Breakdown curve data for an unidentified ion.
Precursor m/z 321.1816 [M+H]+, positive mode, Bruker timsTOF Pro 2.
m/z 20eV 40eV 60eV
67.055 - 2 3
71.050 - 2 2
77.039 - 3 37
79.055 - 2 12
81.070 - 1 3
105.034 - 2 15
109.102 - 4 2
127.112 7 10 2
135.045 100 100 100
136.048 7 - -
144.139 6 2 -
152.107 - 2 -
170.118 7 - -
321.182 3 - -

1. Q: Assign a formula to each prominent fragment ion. 135.045 C8H7O2+; 105.034 C7H5O+; 79.055 C6H7+; 77.039 C6H5+
2. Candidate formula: C17H24N2O4
3. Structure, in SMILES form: O=C(NCCCC1CCCCO1)NCc1ccc2c(c1)OCO2
